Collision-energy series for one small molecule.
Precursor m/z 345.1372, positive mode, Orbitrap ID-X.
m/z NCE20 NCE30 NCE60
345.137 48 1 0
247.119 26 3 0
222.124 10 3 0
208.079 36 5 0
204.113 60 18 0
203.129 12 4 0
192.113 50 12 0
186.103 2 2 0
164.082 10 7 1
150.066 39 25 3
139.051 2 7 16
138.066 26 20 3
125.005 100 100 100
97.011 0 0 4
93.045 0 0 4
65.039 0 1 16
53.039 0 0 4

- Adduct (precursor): [M+H]+
- Write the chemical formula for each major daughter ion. 247.119 C12H15N4O2+; 208.079 C11H14NOS+; 204.113 C11H14N3O+; 203.129 C11H15N4+; 192.113 C10H14N3O+; 164.082 C8H10N3O+; 150.066 C7H8N3O+; 138.066 C6H8N3O+
- Molecular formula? C17H20N4O2S
- Can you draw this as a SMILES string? Cc1ccc(C(=O)NC(C)C2CN(C(=O)c3ccc(C)s3)C2)nn1
